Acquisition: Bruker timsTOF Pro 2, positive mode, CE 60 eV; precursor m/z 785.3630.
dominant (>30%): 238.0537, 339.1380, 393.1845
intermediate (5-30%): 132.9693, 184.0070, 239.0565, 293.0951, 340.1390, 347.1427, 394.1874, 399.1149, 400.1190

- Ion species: [2M+H]+
- What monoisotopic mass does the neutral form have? 392.1770
- What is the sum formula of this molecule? C20H28N2O4S
- Structural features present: amide, sulfonamide, benzene ring, pyrrolidine
- Please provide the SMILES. C12(CCN(C(=O)c3cccc(S(=O)(=O)NCC4CC4)c3)C1)CC(OCC)C2
